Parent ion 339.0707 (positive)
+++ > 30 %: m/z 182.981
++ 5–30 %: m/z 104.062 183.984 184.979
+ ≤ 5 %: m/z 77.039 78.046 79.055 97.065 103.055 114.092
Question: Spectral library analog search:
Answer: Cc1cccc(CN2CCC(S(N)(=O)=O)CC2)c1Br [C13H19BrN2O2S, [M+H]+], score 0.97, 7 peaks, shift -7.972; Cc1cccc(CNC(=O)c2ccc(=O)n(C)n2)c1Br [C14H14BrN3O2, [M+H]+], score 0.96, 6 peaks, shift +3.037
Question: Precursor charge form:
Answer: [M+H]+
Question: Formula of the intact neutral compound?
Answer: C15H19BrN2O2
Question: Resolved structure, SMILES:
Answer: N(C(=O)NCc1ccc(Br)c(C)c1)C1CC2CCC1O2
Question: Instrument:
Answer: Bruker timsTOF Pro 2
Question: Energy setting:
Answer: 40 eV
Question: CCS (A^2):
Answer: 172.3
